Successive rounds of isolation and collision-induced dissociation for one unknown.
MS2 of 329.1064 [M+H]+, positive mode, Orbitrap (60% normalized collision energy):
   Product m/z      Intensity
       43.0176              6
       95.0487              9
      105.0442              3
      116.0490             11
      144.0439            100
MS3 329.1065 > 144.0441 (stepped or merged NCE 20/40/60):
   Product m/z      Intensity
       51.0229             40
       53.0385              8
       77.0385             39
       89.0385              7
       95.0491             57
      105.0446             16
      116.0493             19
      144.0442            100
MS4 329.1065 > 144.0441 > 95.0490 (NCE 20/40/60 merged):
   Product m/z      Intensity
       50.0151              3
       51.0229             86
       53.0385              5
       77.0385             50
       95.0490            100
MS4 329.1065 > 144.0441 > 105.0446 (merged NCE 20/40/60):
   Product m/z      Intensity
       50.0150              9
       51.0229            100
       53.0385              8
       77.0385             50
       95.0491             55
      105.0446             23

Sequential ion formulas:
C16H17N4O2S+ -(C7H11N3OS)-> C9H6NO+
Write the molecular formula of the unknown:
C16H16N4O2S
What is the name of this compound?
5-methyl-3-phenyl-N-[5-(propan-2-yl)-1,3,4-thiadiazol-2-yl]-1,2-oxazole-4-carboxamide
Proposed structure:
Cc1onc(-c2ccccc2)c1C(=O)Nc1nnc(C(C)C)s1
